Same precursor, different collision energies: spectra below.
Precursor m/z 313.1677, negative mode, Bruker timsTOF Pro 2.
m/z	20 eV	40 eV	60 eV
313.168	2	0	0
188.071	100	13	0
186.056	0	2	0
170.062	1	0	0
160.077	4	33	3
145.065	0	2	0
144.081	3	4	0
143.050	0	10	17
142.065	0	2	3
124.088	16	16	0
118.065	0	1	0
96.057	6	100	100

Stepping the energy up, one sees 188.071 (C11H10NO2-) lose its lead to 96.057 (C4H6N3-).
Adduct	[M-H]-
Formula	C17H22N4O2
Smiles	CCn1ncc(C)c1NC(=O)NC1c2ccccc2CCC1O
